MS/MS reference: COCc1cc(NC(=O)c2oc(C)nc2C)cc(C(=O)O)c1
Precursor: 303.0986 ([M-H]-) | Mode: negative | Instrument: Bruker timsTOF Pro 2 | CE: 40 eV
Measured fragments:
69.0356;2
78.0358;5 <C5H4N->
81.0225;10 <C4H3NO->
94.0295;3 <C5H4NO->
96.0462;100 <C5H6NO->
103.0415;3
106.0665;6 <C7H8N->
122.0251;6 <C6H4NO2->
136.0773;42 <C8H10NO->
139.0505;3 <C6H7N2O2->
162.0568;17 <C9H8NO2->
190.0885;7
241.1011;4 <C14H13N2O2->
CCS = 185.5
